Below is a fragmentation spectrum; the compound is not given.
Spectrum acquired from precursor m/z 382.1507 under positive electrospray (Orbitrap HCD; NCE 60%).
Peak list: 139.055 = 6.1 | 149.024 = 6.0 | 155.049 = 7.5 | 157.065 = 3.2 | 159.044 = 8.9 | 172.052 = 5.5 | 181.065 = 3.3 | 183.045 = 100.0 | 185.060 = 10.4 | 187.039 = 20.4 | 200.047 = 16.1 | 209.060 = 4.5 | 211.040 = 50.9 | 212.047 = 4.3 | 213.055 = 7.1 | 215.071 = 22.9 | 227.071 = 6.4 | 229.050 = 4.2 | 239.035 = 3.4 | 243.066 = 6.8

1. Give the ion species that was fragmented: [M+NH4]+
2. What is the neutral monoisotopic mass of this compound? 364.1158
3. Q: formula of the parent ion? C18H24NO8+
4. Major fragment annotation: 215.071 C13H11O3+, 211.040 C13H7O3+, 200.047 C12H8O3+, 187.039 C11H7O3+, 185.060 C12H9O2+, 183.045 C12H7O2+, 159.044 C10H7O2+, 155.049 C11H7O+
5. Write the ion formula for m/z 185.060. C12H9O2+
6. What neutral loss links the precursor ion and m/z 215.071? C5H13NO5
7. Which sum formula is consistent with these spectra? C18H20O8
8. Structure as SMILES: COC(=O)CC1CC2(C(=O)c3c(O)cccc3C2(O)C(=O)OC)C(C)O1
